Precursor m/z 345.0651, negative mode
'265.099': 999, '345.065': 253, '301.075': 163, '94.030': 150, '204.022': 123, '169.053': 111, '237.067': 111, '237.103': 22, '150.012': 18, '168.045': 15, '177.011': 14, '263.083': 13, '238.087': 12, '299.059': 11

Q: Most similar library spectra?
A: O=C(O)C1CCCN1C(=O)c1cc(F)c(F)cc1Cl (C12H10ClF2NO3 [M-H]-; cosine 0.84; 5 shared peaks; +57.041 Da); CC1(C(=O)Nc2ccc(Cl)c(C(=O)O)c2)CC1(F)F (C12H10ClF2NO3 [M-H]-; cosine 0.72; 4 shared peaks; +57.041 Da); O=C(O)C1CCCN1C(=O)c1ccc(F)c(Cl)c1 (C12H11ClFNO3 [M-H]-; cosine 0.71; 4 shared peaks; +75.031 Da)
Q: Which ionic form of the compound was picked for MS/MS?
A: [M-H]-
Q: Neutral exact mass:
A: 346.0720
Q: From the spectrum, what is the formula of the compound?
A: C17H15ClN2O4
Q: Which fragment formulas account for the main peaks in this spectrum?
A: 301.075 C16H14ClN2O2-; 265.099 C16H13N2O2-; 237.067 C14H9N2O2-; 204.022 C11H7ClNO-; 94.030 C5H4NO-
Q: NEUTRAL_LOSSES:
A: CO2 (carbon dioxide) to 301.075
Q: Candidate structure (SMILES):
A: c1cc(Oc2ccncc2)c(Cl)cc1C(=O)N1CCCC1C(=O)O
Q: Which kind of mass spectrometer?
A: Bruker timsTOF Pro 2
Q: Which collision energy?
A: 20/40/60 eV combined
Q: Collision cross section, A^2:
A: 185.0
